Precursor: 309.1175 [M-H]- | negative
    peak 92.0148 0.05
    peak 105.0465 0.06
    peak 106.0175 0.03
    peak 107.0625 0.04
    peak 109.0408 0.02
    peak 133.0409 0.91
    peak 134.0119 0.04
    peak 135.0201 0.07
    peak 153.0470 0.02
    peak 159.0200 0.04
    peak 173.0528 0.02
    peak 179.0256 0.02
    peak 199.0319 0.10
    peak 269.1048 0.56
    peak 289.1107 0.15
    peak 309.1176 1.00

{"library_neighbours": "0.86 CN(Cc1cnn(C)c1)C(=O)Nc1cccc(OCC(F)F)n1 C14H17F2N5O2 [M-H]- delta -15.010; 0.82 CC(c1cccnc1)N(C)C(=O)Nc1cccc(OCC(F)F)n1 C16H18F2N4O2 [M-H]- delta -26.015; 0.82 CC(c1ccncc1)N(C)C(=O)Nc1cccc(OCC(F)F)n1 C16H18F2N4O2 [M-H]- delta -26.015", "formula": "C14H16F2N4O2", "groups": "nitrile; urea; pyridine; piperidine", "smiles": "C1(C#N)CCN(C(=O)Nc2cccc(OCC(F)F)n2)CC1", "instrument": "Bruker timsTOF Pro 2", "collision_energy": "20/40/60 eV combined", "ccs": "172.8"}
